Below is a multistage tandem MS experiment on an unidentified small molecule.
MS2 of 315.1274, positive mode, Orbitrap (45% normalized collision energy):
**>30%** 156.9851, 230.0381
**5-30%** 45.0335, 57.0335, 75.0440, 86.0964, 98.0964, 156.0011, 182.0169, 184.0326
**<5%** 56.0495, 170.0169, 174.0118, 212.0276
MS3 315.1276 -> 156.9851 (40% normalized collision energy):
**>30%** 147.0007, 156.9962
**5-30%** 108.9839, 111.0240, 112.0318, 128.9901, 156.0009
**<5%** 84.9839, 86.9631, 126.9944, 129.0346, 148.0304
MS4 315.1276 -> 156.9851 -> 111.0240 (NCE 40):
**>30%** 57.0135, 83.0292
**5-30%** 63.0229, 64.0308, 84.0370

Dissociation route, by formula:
C15H21ClFN2O2+ -(C8H18N2O)-> C7H3ClFO+
- Which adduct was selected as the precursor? [M+H]+
- Determine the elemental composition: C15H20ClFN2O2
- Inferred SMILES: O=C(NC(CO)CN1CCCCC1)c1cc(F)cc(Cl)c1
